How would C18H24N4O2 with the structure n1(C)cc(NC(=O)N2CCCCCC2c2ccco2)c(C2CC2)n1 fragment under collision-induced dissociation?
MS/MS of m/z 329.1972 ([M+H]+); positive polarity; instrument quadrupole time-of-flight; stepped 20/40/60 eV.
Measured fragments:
[69.045,3];[80.050,3];[81.034,8];[94.065,2];[95.061,3];[98.097,8];[109.077,3];[119.061,3];[136.051,31];[137.071,2];[138.103,2];[149.059,6];[149.096,4];[164.082,100];[166.123,11];[329.198,67]
Ion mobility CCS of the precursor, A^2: 183.0
